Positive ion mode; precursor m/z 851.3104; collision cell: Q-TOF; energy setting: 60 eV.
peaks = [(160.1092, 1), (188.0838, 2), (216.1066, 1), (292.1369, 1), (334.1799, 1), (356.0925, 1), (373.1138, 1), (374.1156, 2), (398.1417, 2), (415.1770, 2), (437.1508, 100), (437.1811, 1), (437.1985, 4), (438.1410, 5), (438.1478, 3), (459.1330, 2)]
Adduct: [2M+Na]+
Mass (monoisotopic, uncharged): 414.1613
Predicted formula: C22H26N2O4S
Fragment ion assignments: 437.1508 C22H26N2NaO4S+
Deduced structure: CC(C)c1ccc2c(c1)C1(CCO2)CC1C(=O)NCc1ccc(S(N)(=O)=O)cc1
